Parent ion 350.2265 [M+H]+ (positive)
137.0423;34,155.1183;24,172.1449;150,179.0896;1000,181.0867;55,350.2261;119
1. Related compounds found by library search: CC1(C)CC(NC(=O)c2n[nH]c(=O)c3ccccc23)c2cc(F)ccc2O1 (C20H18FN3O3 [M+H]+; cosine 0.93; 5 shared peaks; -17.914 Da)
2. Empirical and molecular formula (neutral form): C19H31N3OS
3. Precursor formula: C19H32N3OS+
4. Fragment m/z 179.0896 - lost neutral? C8H17N3O
5. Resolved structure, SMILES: CC(C)Sc1ccc(C(C)NC(=O)N2CCC(CN(C)C)C2)cc1
6. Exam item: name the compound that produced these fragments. 3-[(dimethylamino)methyl]-N-{1-[4-(propan-2-ylsulfanyl)phenyl]ethyl}pyrrolidine-1-carboxamide
7. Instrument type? Bruker timsTOF Pro 2
8. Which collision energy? 20 eV
9. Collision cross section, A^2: 186.1
